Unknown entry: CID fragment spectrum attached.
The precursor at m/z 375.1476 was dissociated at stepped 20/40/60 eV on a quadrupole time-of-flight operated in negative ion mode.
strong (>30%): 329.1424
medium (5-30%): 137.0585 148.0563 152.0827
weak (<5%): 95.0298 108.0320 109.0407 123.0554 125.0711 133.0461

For [M+HCOO]- the neutral molecule weighs 375.1476 - 44.9982 = 330.1494.
Accurate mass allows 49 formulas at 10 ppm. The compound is C17H19FN4O2 (+0.6 ppm, 10 rings plus double bonds).
Explaining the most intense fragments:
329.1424 C17H18FN4O2-, loss of formic acid from the adduct (CH2O2)
152.0827 C7H10N3O-, loss of C11H10FNO3
148.0563 C9H7FN-, loss of C9H13N3O4
133.0461 C9H6F-, loss of C9H14N4O4
123.0554 C6H7N2O-, loss of C12H13FN2O3
Solution: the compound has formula C17H19FN4O2 and SMILES Cn1nc(O)c2c1CN(C(=O)NC1CCc3cc(F)ccc31)CC2.
